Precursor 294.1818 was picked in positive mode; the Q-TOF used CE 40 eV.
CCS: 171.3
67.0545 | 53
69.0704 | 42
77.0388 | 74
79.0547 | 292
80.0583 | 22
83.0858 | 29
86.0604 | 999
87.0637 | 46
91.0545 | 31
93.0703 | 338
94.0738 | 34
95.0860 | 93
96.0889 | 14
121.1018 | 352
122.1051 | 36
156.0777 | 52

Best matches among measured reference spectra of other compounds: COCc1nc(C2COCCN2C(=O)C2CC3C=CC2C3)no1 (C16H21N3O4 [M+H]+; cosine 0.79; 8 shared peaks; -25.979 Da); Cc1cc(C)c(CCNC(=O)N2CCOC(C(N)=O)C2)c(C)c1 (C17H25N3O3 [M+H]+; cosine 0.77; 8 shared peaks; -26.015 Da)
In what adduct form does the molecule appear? [M+H]+
Neutral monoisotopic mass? 293.1739
Neutral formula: C15H23N3O3
Proposed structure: O=C(CCC1CCCCC1)N1CCOCC1c1ncon1
